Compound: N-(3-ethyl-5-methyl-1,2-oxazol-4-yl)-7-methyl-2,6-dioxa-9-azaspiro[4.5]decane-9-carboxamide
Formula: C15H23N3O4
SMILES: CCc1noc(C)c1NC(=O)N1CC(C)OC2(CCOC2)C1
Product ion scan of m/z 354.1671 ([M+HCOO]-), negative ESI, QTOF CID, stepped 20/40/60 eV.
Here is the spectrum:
>30%:
308.1615
5-30%:
98.0240 / 152.0584 / 209.0934 / 253.1192
<5%:
114.0197 / 156.1043 / 266.1481
Ion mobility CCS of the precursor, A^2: 257.1
